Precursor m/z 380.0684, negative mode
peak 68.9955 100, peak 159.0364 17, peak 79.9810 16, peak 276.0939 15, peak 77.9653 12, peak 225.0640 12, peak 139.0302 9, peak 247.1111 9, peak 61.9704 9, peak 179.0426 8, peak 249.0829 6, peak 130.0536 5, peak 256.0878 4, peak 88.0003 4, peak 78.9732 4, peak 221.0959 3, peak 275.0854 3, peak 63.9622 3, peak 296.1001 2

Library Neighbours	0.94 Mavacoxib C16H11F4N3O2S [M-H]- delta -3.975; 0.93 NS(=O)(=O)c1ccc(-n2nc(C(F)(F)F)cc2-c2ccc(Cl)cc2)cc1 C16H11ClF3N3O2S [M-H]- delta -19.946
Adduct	[M-H]-
Neutral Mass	381.0759
Formula	C17H14F3N3O2S
Fragments	225.0640 C11H8F3N2-; 79.9810 H2NO2S-; 78.9732 HNO2S-; 77.9653 NO2S-; 68.9955 CF3-; 61.9704 NOS-
Class	Pyrazoles
Smiles	Cc1ccc(-c2cc(C(F)(F)F)nn2-c2ccc(S(N)(=O)=O)cc2)cc1
Name	celecoxib
Instrument	Orbitrap ID-X
Collision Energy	NCE 60
